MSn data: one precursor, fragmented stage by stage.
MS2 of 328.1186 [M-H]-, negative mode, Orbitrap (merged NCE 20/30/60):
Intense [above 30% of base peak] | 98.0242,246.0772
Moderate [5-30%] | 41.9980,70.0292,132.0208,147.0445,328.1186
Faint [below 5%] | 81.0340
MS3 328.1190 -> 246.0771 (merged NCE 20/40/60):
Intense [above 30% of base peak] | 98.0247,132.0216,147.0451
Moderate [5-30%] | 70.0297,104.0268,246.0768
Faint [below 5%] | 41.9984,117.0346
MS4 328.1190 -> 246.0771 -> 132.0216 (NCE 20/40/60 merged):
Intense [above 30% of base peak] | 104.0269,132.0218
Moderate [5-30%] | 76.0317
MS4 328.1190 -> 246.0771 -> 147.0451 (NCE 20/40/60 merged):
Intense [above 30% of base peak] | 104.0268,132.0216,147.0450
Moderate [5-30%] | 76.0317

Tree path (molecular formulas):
C18H18NO5- -(C5H6O)-> C13H12NO4- -(C5H8NO2)-> C8H4O2-
C18H18NO5- -(C5H6O)-> C13H12NO4- -(C4H5NO2)-> C9H7O2-
Formula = C18H19NO5
Smiles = COc1cccc2cc(C(=O)NCC(C)(O)Cc3ccco3)oc12
